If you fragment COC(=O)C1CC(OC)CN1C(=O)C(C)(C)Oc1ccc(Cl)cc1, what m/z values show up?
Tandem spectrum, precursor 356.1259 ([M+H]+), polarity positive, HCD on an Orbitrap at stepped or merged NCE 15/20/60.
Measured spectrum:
peak_mz | rel. int.
---: | ---:
68.049 | 154
69.033 | 634
100.076 | 195
160.097 | 163
168.102 | 999
196.097 | 274
200.128 | 565
228.123 | 711
